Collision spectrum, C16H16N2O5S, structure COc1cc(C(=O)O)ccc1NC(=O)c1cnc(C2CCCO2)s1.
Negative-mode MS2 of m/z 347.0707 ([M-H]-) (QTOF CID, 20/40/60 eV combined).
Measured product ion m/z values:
strong (>30%): 133.0167 148.0401 192.0302 347.0713
medium (5-30%): 154.0328
weak (<5%): 178.0136 303.0811
